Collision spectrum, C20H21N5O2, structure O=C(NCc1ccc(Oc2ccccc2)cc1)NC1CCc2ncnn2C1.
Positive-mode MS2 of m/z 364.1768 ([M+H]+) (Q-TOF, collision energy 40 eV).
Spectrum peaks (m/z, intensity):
153.0707; 3
155.0862; 14
165.0775; 8
183.0811; 100
CCS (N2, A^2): 183.8
